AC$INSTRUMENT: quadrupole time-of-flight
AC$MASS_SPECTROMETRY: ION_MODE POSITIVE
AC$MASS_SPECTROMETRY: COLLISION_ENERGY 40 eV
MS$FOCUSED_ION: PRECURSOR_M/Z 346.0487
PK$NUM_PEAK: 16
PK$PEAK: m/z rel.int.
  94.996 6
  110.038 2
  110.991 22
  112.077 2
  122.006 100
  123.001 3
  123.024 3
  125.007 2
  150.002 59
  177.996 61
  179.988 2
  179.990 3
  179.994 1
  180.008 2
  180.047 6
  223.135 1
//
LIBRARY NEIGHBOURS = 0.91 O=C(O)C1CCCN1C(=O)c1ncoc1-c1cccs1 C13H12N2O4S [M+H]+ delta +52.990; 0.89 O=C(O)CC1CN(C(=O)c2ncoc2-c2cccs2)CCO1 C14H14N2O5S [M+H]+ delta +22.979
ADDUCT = [M+H]+
FORMULA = C15H11N3O5S
SMILES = c1(-c2ocnc2C(=O)Nc2cc([N+](=O)[O-])ccc2OC)cccs1
